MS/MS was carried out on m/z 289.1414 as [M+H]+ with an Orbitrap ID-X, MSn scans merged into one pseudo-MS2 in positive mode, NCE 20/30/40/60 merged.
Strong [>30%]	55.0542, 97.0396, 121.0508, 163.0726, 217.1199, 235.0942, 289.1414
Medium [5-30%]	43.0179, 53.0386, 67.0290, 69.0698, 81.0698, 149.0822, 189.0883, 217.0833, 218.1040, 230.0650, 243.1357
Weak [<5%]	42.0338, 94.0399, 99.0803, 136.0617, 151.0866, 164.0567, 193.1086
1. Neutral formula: C13H16N6O2
2. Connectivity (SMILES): CC(OCC1CC1)C(=O)Nc1ncnn1-c1ncccn1
